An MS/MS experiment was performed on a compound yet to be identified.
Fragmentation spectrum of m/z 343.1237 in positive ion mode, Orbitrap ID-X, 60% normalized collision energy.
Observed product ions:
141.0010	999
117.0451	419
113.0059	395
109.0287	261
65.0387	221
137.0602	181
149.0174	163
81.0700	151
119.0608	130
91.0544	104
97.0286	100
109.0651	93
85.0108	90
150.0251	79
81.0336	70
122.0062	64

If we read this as [M+H]+, the neutral should be 343.1237 - 1.0073 = 342.1164 Da.
37 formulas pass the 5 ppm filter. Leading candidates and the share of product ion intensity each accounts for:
C14H19FN4O3S +0.7 ppm, 100%
C15H23N2O3PS -0.8 ppm, 100%
C16H23ClN2O2S -1.3 ppm, 100%
C11H20F2N4O4S -2.7 ppm, 76%
C17H18N4O2S +4.0 ppm, 100%
Result: C17H18N4O2S (+4.0 ppm, RDBE 11). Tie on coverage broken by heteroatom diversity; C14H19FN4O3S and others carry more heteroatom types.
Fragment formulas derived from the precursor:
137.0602 C8H9O2+, loss of C9H10N4S
109.0651 C7H9O+, loss of C10H10N4OS
109.0287 C6H5O2+, loss of C11H14N4S
91.0544 C7H7+, loss of C10H12N4O2S
81.0700 C6H9+, loss of C11H10N4O2S
81.0336 C5H5O+, loss of C12H14N4OS
65.0387 C5H5+, loss of C12H14N4O2S
In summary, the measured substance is CCOc1ccc(OCCSc2nnnn2-c2ccccc2)cc1, of composition C17H18N4O2S.
